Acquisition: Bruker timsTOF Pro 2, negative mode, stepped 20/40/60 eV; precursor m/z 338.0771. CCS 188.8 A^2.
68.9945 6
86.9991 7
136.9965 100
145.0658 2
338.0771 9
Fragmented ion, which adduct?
[M-H]-
What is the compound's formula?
C15H12F3N3O3
Annotate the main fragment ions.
136.9965 C3F3N2O-, 68.9945 CF3-
Suggested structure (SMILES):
CCc1ccc2occ(C(=O)NCc3noc(C(F)(F)F)n3)c2c1
